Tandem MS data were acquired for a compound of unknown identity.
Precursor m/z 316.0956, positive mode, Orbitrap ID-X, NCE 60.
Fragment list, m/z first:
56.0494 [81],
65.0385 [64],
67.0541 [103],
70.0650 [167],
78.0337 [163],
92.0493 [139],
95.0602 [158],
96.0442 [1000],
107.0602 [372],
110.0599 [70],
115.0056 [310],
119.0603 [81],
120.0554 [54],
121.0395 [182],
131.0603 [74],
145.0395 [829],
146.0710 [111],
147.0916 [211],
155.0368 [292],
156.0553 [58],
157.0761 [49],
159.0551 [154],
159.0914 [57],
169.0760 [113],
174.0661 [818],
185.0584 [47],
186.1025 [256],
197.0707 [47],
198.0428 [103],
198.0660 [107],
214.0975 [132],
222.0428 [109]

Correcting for [M+H]+, the parent compound comes out at 316.0956 - 1.0073 = 315.0883 Da.
Formula: C15H14ClN5O, -1.2 ppm, RDBE 11 (one of 28 candidates at 5 ppm).
Formulas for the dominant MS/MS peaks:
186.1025 C11H12N3+, loss of C4H3ClN2O
174.0661 C9H8N3O+, loss of C6H7ClN2
155.0368 C7H8ClN2+, loss of C8H7N3O
145.0395 C8H5N2O+, loss of C7H10ClN3
115.0056 C4H4ClN2+, loss of C11H11N3O
107.0602 C6H7N2+, loss of C9H8ClN3O
95.0602 C5H7N2+, loss of C10H8ClN3O
78.0337 C5H4N+, loss of C10H11ClN4O
70.0650 C4H8N+, loss of C11H7ClN4O
Best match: 2-{3-[(4-chloro-1H-pyrazol-1-yl)methyl]azetidin-1-yl}-4H-pyrido[1,2-a]pyrimidin-4-one (C15H14ClN5O), SMILES O=c1cc(N2CC(Cn3cc(Cl)cn3)C2)nc2ccccn12
